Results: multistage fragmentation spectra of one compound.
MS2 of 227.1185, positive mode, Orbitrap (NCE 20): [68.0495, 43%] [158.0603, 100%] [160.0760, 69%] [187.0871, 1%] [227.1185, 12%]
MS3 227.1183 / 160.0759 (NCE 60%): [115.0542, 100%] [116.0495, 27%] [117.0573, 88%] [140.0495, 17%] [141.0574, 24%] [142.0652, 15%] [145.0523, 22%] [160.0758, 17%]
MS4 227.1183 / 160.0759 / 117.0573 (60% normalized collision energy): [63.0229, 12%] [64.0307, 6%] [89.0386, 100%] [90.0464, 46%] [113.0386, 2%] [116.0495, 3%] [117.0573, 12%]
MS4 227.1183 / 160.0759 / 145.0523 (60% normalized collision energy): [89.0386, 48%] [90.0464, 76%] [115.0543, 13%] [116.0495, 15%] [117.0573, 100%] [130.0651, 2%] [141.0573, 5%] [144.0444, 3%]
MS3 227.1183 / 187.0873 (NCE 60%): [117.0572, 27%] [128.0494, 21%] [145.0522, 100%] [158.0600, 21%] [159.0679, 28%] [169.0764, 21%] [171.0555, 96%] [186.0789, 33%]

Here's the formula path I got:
C14H15N2O+, minus C4H5N gives C10H10NO+, minus C2H3O gives C8H7N+
C14H15N2O+, minus C4H5N gives C10H10NO+, minus CH3 gives C9H7NO+
C14H15N2O+, minus C3H4 gives C11H11N2O+
adduct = [M+H]+
formula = C14H14N2O
smiles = C#CCN(C)Cc1ccc(O)c2ncccc12
